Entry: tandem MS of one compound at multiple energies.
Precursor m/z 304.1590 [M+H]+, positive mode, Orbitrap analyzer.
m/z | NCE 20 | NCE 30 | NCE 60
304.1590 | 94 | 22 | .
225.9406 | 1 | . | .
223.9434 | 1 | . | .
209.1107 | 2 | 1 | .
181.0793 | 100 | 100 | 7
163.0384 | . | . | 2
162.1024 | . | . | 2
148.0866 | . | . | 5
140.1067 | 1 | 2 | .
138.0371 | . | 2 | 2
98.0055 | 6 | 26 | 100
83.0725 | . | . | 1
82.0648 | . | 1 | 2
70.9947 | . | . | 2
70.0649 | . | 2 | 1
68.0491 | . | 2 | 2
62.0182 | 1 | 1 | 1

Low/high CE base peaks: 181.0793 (C9H13N2S+) / 98.0055 (C4H4NS+).
- Top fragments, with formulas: 181.0793 C9H13N2S+; 98.0055 C4H4NS+
- Formula: C15H21N5S
- Can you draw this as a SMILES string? Cc1cnc(N(C)C2CCCN(Cc3cncs3)C2)nc1
